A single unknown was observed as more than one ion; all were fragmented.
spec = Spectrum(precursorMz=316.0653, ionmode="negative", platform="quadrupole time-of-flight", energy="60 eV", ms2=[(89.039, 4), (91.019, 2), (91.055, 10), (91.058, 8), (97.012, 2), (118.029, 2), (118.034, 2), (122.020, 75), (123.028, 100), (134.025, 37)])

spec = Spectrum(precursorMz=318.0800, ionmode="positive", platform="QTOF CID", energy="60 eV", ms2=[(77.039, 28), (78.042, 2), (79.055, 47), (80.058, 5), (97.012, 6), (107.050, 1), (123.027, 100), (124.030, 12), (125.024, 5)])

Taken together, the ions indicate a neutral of 317.0726 from 316.0653 as [M-H]-; 317.0727 from 318.0800 as [M+H]+.
Composition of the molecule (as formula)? C16H15NO4S
Can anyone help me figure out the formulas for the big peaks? from the [M-H]- precursor, 134.025 C7H4NO2-; 123.028 C7H7S-; 122.020 C7H6S-; 91.055 C7H7-; 89.039 C7H5-
Suggested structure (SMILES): COc1cc(NC(=O)c2sccc2C2CC2)ccc1C(=O)O
